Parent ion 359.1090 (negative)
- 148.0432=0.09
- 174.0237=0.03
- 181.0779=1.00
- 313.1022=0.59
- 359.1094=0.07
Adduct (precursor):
[M+HCOO]-
Formula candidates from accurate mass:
C14H16F6O (+0.8 ppm), C14H19FN2O3S (+2.4 ppm), C13H22Cl2F2N2 (-6.4 ppm); 51 CHNOPSFCl formulas within 10 ppm
Assigned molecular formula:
C14H19FN2O3S
Neutral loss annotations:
CH2O2 (formic acid from the adduct) to 313.1022
Give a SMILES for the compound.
Cc1ccc(CNC(=O)NCC2CCCS2(=O)=O)cc1F
Instrument:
Bruker timsTOF Pro 2
Collision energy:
20 eV
CCS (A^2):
183.8
